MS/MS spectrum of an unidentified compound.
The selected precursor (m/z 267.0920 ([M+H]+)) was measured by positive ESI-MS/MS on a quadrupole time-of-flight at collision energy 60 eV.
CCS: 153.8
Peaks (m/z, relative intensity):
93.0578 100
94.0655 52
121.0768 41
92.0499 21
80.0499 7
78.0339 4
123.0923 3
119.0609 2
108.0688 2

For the [M+H]+ case the neutral comes to 267.0920 - 1.0073 = 266.0847 Da.
Mass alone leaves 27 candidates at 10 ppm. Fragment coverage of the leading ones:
C19H10N2 +1.2 ppm, 100%
C6H9F3N8O -1.6 ppm, 100%
C11H11F5N2 +1.8 ppm, 100%
C11H14N4O2S +3.7 ppm, 100%
Explained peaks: C11H14N4O2S ties C19H10N2. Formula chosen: C11H14N4O2S (+3.7 ppm, RDBE 7).
Interpreting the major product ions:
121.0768 C7H9N2+, loss of C4H6N2O2S
94.0655 C6H8N+, loss of C5H7N3O2S
93.0578 C6H7N+, loss of C5H8N3O2S
92.0499 C6H6N+, loss of C5H9N3O2S
80.0499 C5H6N+, loss of C6H9N3O2S
78.0339 C5H4N+, loss of C6H11N3O2S
Assigned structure Cc1cccc(N(C)S(=O)(=O)c2cnc(C)[nH]2)n1; molecular formula C11H14N4O2S.
